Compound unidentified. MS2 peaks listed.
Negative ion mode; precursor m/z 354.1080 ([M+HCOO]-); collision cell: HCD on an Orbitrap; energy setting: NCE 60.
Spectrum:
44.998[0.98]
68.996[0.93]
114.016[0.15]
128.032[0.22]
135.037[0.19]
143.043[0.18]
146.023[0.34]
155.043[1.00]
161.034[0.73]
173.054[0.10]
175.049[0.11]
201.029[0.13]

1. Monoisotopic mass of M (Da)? 309.1089
2. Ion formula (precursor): C16H15F3N3O3-
3. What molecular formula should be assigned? C15H14F3N3O
4. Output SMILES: O=C(CNc1ccc(C(F)(F)F)cn1)NCc1ccccc1
